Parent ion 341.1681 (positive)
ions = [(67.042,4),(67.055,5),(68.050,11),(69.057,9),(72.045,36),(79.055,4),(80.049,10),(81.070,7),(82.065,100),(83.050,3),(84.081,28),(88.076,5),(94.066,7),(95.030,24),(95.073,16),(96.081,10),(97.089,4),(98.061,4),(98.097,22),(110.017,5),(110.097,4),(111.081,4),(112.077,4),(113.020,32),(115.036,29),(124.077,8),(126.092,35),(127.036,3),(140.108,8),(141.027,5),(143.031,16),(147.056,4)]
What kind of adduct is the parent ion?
[M+H]+
Formulas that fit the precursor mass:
C10H22F2N8OS (+0.8 ppm), C17H22F2N2O3 (+2.9 ppm), C10H25FN8S2 (-5.7 ppm), C19H29ClOS (-5.7 ppm), C10H19F3N8O2 (+7.4 ppm); 45 CHNOPSFCl formulas within 10 ppm
Identify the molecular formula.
C17H22F2N2O3
Write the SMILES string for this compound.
CN(C)C(=O)CC1CCN(C(=O)COc2ccc(F)cc2F)CC1
Chemical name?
2-{1-[2-(2,4-difluorophenoxy)acetyl]piperidin-4-yl}-N,N-dimethylacetamide
Instrument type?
Bruker timsTOF Pro 2
Energy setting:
60 eV
Collision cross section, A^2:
178.6
